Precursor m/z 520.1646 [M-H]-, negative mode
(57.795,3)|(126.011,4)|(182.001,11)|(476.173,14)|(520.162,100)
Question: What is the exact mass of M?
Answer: 521.1717
Question: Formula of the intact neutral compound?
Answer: C28H28ClN3O5
Question: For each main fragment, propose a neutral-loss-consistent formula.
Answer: 476.173 C27H27ClN3O3-; 182.001 C8H5ClNO2-; 126.011 C6H5ClN-
Question: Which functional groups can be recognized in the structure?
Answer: carboxylic acid; amide; tertiary amine; benzene ring; piperazine; aryl chloride
Question: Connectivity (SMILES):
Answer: O=C(COCC(=O)N1CCN(C(c2ccccc2)c2ccccc2)CC1)Nc1ccc(Cl)cc1C(=O)O
Question: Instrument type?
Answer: Orbitrap ID-X
Question: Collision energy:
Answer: NCE 20%
